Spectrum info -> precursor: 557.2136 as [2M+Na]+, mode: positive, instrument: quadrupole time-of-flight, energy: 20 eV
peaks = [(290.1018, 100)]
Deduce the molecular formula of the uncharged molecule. C14H13N5O
